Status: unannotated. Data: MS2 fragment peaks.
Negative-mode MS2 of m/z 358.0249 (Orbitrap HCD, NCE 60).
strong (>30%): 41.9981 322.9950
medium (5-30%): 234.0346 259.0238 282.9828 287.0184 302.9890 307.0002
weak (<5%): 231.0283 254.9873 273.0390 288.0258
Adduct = [M-H]-
Formula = C16H10ClF4NO2
Smiles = COc1ccc(Cl)cc1C1(F)C(=O)Nc2cc(C(F)(F)F)ccc21
Name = Flindokalner
